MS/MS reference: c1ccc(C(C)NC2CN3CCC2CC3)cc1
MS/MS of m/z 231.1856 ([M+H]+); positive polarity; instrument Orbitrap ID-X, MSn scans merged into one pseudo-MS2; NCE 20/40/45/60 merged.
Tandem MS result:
major: m/z 51.0229 [C4H3+]; 105.0697 [C8H9+]; 127.1228 [C7H15N2+]; 231.1857 [C15H23N2+]
moderate: m/z 77.0384 [C6H5+]; 79.0540 [C6H7+]; 82.0650 [C5H8N+]; 103.0540 [C8H7+]; 110.0963 [C7H12N+]
minor: m/z 53.0385 [C4H5+]; 55.0542 [C4H7+]; 56.0494 [C3H6N+]; 81.0697 [C6H9+]
